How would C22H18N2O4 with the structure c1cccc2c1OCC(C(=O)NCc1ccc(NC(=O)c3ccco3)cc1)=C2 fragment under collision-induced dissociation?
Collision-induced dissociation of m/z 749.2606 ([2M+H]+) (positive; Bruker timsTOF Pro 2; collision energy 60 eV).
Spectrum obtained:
Major [> 30 %]	200.0710
Moderate [5–30 %]	95.0133, 107.0498, 188.0717
Minor [≤ 5 %]	159.0450
Ion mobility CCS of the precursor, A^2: 267.5
